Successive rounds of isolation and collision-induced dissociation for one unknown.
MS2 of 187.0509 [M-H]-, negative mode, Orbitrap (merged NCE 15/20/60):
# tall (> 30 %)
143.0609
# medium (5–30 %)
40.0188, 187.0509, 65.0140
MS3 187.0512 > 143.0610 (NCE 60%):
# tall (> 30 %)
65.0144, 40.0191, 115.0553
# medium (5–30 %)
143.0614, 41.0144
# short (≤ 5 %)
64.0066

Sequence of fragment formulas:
C10H7N2O2- -(CO2)-> C9H7N2-
Formula	C10H8N2O2
Smiles	O=C(O)c1cc(-c2ccccc2)n[nH]1
